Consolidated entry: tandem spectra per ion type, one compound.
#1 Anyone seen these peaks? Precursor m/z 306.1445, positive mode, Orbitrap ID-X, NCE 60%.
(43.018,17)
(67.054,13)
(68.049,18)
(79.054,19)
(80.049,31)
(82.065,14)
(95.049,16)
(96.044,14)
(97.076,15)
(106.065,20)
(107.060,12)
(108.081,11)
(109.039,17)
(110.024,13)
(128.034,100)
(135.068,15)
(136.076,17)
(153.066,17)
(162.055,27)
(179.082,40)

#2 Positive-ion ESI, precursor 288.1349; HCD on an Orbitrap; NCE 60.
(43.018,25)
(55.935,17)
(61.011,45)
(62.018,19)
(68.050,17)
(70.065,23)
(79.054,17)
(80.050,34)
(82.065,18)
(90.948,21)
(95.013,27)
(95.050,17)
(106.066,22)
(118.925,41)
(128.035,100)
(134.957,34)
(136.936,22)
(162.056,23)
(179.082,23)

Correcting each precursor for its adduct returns 305.1372 from 306.1445 as [M+H]+; 305.1382 from 288.1349 as [M+H-H2O]+.
Empirical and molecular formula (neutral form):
C15H19N3O4
Give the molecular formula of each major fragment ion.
from the [M+H]+ precursor, 179.082 C9H11N2O2+, 162.055 C9H8NO2+, 106.065 C7H8N+, 80.049 C5H6N+, 79.054 C6H7+
Resolved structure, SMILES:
Cc1cc(C(=O)N2CCN(CC(O)c3ccco3)CC2)no1
